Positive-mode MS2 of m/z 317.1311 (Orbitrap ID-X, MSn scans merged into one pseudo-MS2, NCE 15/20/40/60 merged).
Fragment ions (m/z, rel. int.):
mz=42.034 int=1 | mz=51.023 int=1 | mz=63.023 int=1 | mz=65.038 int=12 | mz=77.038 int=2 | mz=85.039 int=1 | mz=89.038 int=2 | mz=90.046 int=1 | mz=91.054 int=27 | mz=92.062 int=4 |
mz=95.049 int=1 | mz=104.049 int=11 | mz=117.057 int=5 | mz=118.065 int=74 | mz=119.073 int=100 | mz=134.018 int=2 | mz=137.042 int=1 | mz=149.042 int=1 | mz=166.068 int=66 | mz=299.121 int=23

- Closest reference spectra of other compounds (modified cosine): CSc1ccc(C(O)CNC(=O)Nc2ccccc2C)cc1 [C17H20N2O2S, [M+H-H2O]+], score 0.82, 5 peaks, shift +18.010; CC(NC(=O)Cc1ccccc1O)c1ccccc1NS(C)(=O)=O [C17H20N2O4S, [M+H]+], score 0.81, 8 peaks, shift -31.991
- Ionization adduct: [M+H]+
- Candidate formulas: C12H20F4N2OS (+1.8 ppm), C17H20N2O2S (-2.3 ppm), C8H22FN6O2PS (-2.6 ppm), C9H19ClF2N6O2 (+3.8 ppm), C13H23ClF2O4 (-4.6 ppm); 26 CHNOPSFCl formulas within 5 ppm
- Molecular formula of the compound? C17H20N2O2S
- SMILES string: CSc1ccc(C(O)CNC(=O)NCc2ccccc2)cc1
